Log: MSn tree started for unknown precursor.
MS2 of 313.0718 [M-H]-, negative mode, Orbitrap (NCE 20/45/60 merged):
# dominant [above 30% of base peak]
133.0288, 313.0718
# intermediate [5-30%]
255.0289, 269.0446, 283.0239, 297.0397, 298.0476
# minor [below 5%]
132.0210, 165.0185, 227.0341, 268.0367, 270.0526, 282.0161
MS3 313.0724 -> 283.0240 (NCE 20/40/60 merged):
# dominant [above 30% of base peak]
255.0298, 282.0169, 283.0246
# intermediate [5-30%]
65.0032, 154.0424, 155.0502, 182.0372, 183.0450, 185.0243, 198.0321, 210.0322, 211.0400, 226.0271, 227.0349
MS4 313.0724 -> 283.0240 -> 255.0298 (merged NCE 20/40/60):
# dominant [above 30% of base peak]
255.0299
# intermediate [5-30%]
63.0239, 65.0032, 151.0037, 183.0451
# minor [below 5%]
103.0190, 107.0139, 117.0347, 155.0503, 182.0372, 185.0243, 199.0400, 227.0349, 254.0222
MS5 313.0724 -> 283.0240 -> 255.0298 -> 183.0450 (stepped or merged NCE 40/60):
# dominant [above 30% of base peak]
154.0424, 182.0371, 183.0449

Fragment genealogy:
C17H13O6- -(C2H6)-> C15H7O6- -(CO)-> C14H7O5-
1. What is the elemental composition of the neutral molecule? C17H14O6
2. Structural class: Phenylpropanoids and polyketides > Flavonoids
3. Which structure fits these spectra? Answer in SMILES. COc1cc(OC)c2c(=O)cc(-c3ccc(O)c(O)c3)oc2c1
4. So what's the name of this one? 5,7-Dimethoxyluteolin
